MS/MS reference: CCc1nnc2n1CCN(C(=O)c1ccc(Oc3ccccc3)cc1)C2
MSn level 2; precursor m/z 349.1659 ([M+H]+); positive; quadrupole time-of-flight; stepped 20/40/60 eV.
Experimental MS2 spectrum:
productMz: [349.167, 197.060, 169.065, 168.057, 141.070, 115.055]
intensity: [0.86, 1.00, 0.04, 0.02, 0.49, 0.24]
assignment: ["C20H21N4O2+", "C13H9O2+", "C12H9O+", null, "C11H9+", null]
